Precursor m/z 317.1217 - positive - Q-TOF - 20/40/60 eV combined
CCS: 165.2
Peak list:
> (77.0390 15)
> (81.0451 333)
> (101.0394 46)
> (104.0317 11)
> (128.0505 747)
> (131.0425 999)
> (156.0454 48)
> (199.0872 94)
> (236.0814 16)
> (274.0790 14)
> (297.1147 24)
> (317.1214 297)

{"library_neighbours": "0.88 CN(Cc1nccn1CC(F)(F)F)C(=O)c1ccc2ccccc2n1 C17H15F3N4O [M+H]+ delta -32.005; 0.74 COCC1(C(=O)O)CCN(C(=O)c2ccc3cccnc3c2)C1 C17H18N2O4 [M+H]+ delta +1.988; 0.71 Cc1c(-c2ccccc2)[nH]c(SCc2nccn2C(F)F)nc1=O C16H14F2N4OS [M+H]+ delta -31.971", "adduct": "[M+H]+", "neutral_mass": "316.1136", "candidate_formulas": "C14H19F2N2O2P (-2.5 ppm), C16H14F2N4O (+2.7 ppm), C18H20O3S (+3.5 ppm); 52 CHNOPSFCl formulas within 10 ppm", "formula": "C16H14F2N4O", "fragments": "199.0872 C12H11N2O+, 156.0454 C10H6NO+, 131.0425 C5H5F2N2+, 81.0451 C4H5N2+", "smiles": "n1c(C(=O)N(C)Cc2nccn2C(F)F)ccc2ccccc12"}
